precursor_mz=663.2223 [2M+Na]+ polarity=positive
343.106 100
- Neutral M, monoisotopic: 320.1161
- what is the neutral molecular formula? C19H16N2O3
- MS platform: Bruker timsTOF Pro 2
- Which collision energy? 40 eV
- CCS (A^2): 251.6
